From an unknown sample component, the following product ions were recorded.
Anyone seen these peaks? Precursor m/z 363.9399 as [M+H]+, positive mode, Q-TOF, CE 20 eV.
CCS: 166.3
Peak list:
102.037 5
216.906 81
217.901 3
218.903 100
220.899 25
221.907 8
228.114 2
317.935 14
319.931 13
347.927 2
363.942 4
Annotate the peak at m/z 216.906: C7H3BrClO+. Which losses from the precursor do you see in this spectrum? CH2O2 (formic acid (or H2O + CO)) to 317.935. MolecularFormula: C12H11BrClNO3S. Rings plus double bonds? 7. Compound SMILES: O=C(NC1(C(=O)O)CCSC1)c1ccc(Br)cc1Cl.
